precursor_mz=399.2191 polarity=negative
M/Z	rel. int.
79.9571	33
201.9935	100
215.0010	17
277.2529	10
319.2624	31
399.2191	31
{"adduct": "[M-H]-", "formula": "C21H36O5S", "precursor_ion": "C21H35O5S-", "fragments": "319.2624 C21H35O2-, 201.9935 C7H6O5S-, 79.9571 O3S-", "rdbe": "4", "groups": "phenol; sulfate ester; benzene ring; long alkyl chain", "smiles": "CC(C)CCCCCCCCCCCCc1cc(O)cc(OS(=O)(=O)O)c1", "name": "Panosialin wA", "instrument": "Orbitrap ID-X", "collision_energy": "NCE 60%"}
